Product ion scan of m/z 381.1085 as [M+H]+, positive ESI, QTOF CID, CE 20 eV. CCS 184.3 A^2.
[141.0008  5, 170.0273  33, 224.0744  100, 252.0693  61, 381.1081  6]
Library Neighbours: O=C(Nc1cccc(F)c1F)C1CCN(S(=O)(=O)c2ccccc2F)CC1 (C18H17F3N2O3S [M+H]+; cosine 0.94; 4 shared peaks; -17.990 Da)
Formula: C18H18F2N2O3S
Smiles: O=C(Nc1ccc(F)c(F)c1)C1CCN(S(=O)(=O)c2ccccc2)CC1
